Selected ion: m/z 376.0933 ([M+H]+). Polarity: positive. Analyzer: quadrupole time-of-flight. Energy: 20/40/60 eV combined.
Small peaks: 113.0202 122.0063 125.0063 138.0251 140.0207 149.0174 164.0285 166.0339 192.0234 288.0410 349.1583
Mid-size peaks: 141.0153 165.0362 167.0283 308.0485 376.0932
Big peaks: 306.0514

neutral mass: 375.0853
precursor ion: C18H16F2N3O2S+
fragments: 308.0485 C16H10N3O2S+, 306.0514 C14H10F2N3OS+, 141.0153 C7H3F2O+
formula: C18H15F2N3O2S
rdbe: 12
groups: amide; benzene ring; thiazole; aryl fluoride
smiles: O=C(CCC)Nc1nc2ccc(NC(=O)c3c(F)cccc3F)cc2s1
